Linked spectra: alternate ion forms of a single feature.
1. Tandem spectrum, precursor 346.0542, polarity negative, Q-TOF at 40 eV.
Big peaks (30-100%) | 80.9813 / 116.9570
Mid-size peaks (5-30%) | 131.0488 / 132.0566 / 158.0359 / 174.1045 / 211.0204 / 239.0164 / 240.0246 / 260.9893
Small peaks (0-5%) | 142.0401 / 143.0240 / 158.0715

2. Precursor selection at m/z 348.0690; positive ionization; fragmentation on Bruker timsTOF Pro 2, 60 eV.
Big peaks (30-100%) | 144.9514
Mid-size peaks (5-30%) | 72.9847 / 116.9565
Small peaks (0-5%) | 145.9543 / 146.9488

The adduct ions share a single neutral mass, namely 347.0615 from 346.0542 as [M-H]-; 347.0617 from 348.0690 as [M+H]+.
FORMULA	C15H14ClN5OS
FRAGMENTS	from the [M+H]+ precursor, 144.9514 C5H2ClOS+; 116.9565 C4H2ClS+
SMILES	CC(C)n1nnnc1-c1ccccc1NC(=O)c1ccc(Cl)s1
